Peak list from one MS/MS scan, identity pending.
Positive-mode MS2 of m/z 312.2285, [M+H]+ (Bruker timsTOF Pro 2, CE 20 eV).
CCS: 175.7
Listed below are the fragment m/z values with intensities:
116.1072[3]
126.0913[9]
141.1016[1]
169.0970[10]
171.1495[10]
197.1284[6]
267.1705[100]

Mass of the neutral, [M+H]+ basis: 312.2285 - 1.0073 = 311.2212 Da
Note: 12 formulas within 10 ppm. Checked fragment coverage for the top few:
C16H29N3O3 +1.1 ppm, 100%
C9H29N9OS -1.1 ppm, 92%
C11H30ClN7O +3.8 ppm, 85%
C10H30N7O2P +4.4 ppm, 82%
C9H26FN9O2 +6.0 ppm, 85%
The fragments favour C16H29N3O3 (+1.1 ppm; RDBE 4).
Reading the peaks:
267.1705 C14H23N2O3+, loss of dimethylamine or ethylamine (C2H7N)
197.1284 C10H17N2O2+, loss of C6H13NO
171.1495 C9H19N2O+, loss of C7H11NO2
169.0970 C8H13N2O2+, loss of C8H17NO
126.0913 C7H12NO+, loss of C9H18N2O2
Cleavage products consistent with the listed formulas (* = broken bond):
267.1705 *C(=O)C1(CNC(=O)NC2(CO)CCCC2)CCCC1
197.1284 *C(=O)NCC1(C(=O)N(C)C)CCCC1
171.1495 *NCC1(C(=O)N(C)C)CCCC1
169.0970 *CNC(=O)NC1(CO)CCCC1
Final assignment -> 1-[({[1-(hydroxymethyl)cyclopentyl]carbamoyl}amino)methyl]-N,N-dimethylcyclopentane-1-carboxamide, C16H29N3O3, N(CC1(C(=O)N(C)C)CCCC1)C(=O)NC1(CO)CCCC1
